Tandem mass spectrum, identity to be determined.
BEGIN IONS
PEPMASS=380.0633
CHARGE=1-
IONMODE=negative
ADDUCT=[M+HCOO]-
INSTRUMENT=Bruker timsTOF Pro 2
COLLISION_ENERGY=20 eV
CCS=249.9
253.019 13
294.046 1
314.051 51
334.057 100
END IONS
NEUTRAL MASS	335.0648
PRECURSOR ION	C14H14ClF3N3O4-
FRAGMENTS	334.057 C13H12ClF3N3O2-; 314.051 C13H11ClF2N3O2-; 253.019 C11H7ClFN2O2-
NEUTRAL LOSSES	CH2O2 (formic acid from the adduct) to 334.057
FORMULA	C13H13ClF3N3O2
SMILES	O=C(NCC(F)F)NC1CCN(c2ccc(Cl)c(F)c2)C1=O
NAME	1-[1-(4-chloro-3-fluorophenyl)-2-oxopyrrolidin-3-yl]-3-(2,2-difluoroethyl)urea
